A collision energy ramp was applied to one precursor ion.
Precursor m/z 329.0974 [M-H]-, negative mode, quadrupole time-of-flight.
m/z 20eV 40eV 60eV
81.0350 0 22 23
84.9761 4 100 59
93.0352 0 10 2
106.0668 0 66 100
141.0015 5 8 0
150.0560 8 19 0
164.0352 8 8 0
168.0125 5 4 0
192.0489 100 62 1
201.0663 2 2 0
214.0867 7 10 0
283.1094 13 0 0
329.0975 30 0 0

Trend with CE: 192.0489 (C10H10NOS-) dominant early, 106.0668 (C7H8N-) dominant late.
Neutral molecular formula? C17H18N2O3S
Elucidated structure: Cc1cccc(NC(=O)C2CSCN2C(=O)c2occc2C)c1
